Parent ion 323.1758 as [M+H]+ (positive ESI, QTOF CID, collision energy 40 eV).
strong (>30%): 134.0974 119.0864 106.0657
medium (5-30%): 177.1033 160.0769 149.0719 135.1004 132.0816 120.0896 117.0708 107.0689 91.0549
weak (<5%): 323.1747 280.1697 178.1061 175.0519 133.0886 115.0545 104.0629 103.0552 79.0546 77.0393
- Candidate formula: C20H22N2O2
- Structure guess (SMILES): c12c(C(N)=O)cccc1N(C(=O)Cc1ccc(CC)cc1)CCC2
- State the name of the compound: 1-[2-(4-ethylphenyl)acetyl]-1,2,3,4-tetrahydroquinoline-5-carboxamide
